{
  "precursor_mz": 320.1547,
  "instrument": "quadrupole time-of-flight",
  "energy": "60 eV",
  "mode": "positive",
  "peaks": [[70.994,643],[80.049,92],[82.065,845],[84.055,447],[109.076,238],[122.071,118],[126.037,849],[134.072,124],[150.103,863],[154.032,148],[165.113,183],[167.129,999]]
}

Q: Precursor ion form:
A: [M+H]+
Q: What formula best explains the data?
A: C15H21N5OS
Q: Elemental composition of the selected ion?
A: C15H22N5OS+
Q: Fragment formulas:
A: 167.129 C8H15N4+; 165.113 C8H13N4+; 154.032 C7H8NOS+; 150.103 C8H12N3+; 126.037 C6H8NS+; 109.076 C6H9N2+; 84.055 C3H6N3+; 82.065 C5H8N+
Q: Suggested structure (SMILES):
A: CCc1nc(CC(=O)N2CCC(c3nncn3C)CC2)cs1
